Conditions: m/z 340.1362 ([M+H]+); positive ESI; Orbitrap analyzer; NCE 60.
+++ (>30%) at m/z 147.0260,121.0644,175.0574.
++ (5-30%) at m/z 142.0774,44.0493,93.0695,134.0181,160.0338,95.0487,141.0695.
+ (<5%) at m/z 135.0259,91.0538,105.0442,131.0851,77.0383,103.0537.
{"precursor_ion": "C20H22NO2S+", "formula": "C20H21NO2S", "rdbe": "11", "groups": "amide, benzene ring, thiophene", "smiles": "c1cccc2scc(CC(C)NC(=O)C(C)Oc3ccccc3)c12", "name": "N-[1-(1-benzothiophen-3-yl)propan-2-yl]-2-phenoxypropanamide"}
